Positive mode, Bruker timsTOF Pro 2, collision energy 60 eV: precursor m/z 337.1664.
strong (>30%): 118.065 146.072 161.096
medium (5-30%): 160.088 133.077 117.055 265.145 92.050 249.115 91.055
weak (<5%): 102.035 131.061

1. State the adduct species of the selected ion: [M+H]+
2. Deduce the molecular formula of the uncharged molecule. C19H20N4O2
3. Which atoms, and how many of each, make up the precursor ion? C19H21N4O2+
4. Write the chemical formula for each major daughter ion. 265.145 C16H17N4+; 249.115 C15H13N4+; 160.088 C9H10N3+; 146.072 C8H8N3+; 118.065 C8H8N+; 102.035 C7H4N+; 92.050 C6H6N+; 91.055 C7H7+
5. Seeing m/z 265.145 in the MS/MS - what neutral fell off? C3H4O2
6. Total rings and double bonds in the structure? 12
7. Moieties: amide; benzene ring; pyridine; pyrazole
8. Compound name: 2-methyl-4-{1,3,6-trimethyl-1H-pyrazolo[3,4-b]pyridine-4-carbonyl}-3,4-dihydro-2H-1,4-benzoxazine
9. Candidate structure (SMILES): Cc1cc(C(=O)N2CC(C)Oc3ccccc32)c2c(C)nn(C)c2n1
